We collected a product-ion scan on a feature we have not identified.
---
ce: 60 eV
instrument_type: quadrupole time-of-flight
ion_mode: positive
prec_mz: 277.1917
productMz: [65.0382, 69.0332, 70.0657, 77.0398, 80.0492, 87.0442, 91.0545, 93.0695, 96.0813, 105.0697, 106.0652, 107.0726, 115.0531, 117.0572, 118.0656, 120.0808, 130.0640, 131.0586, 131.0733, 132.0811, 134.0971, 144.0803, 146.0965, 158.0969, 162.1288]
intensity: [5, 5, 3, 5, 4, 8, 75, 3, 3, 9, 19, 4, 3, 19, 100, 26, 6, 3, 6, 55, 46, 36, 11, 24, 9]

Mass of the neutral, [M+H]+ basis: 277.1917 - 1.0073 = 276.1844 Da
How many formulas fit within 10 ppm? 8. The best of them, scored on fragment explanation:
C9H24N8S -0.1 ppm, 6%
C13H25FN2O3 -1.8 ppm, 17%
C16H24N2O2 +2.3 ppm, 99%
C9H21FN8O +7.9 ppm, 38%
The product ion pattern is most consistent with C16H24N2O2 (mass error +2.3 ppm, RDBE 6).
Interpreting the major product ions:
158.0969 C11H12N+, loss of C5H13NO2
144.0803 C10H10N+, loss of C6H15NO2
134.0971 C9H12N+, loss of C7H13NO2
132.0811 C9H10N+, loss of C7H15NO2
120.0808 C8H10N+, loss of C8H15NO2
118.0656 C8H8N+, loss of C8H17NO2
117.0572 C8H7N+, loss of C8H18NO2
106.0652 C7H8N+, loss of C9H17NO2
91.0545 C7H7+, loss of C9H18N2O2; benzyl/tropylium
The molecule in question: 4-(3-ethyl-1-methyl-2,3,4,5-tetrahydro-1H-1,4-benzodiazepin-4-yl)butanoic acid (C16H24N2O2), SMILES CCC1CN(C)c2ccccc2CN1CCCC(=O)O.
